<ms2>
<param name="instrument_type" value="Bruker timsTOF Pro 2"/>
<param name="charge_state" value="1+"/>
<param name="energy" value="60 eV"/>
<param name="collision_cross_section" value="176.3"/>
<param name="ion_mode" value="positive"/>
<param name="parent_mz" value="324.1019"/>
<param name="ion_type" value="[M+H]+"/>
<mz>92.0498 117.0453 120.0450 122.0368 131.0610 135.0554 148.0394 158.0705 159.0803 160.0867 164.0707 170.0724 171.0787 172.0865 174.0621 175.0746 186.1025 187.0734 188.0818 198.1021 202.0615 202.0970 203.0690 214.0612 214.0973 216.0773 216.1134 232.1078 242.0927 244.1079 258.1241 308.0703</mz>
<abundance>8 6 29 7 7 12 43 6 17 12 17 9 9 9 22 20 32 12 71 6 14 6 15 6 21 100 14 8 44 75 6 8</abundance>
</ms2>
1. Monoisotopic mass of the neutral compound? 323.0940
2. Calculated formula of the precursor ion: C14H18N3O4S+
3. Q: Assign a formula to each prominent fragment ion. 244.1079 C13H14N3O2+; 242.0927 C13H12N3O2+; 216.0773 C11H10N3O2+; 188.0818 C10H10N3O+; 186.1025 C11H12N3+
4. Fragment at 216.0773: C11H10N3O2+
5. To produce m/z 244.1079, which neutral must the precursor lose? CH4O2S
6. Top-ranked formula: C14H17N3O4S
7. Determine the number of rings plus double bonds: 8
8. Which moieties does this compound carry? methoxy, benzene ring
9. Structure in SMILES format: S1(=O)(=O)CCc2nnc(-c3ccc(OC)c(OC)c3)n2CC1
